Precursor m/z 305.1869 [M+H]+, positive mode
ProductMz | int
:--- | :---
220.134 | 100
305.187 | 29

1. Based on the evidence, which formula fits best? C17H24N2O3
2. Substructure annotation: amide; methoxy; tertiary amine; benzene ring; pyrrolidine
3. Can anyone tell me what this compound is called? N-cyclopropyl-1-[2-(4-methoxyphenoxy)ethyl]pyrrolidine-2-carboxamide
4. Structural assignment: COc1ccc(OCCN2CCCC2C(=O)NC2CC2)cc1
5. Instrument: Bruker timsTOF Pro 2
6. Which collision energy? 20 eV
7. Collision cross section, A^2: 174.8
